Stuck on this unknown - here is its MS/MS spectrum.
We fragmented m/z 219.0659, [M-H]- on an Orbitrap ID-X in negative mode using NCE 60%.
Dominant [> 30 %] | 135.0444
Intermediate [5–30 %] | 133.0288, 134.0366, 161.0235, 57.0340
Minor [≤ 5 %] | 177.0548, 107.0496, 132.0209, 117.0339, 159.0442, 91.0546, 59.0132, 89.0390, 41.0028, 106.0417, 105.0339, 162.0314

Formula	C12H12O4
Smiles	O=C(C)C=C(O)C=Cc1ccc(O)c(O)c1
Name	hispolon
Reported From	Inonotus hispidus, Phellinus merrillii, Phellinus linteus, among others
